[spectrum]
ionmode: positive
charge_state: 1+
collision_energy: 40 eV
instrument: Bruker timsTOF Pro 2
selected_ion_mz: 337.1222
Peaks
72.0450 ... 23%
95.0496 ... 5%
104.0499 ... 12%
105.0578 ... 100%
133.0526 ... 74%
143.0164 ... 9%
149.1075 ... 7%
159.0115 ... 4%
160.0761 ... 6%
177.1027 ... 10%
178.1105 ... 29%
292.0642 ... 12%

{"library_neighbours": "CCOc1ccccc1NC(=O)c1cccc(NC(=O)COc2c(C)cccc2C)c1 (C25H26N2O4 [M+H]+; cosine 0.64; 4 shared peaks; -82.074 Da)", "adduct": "[M+H]+", "neutral_mass": "336.1144", "candidate_formulas": "C11H23F2O7P (-0.1 ppm), C11H23F3N2O2S2 (-1.1 ppm), C16H20N2O4S (+1.6 ppm), C10H23Cl2FN4O3 (+5.4 ppm); 77 CHNOPSFCl formulas within 10 ppm", "formula": "C16H20N2O4S", "smiles": "Cc1cc(S(=O)(=O)Nc2cc(C(=O)N(C)C)ccc2C)c(C)o1"}
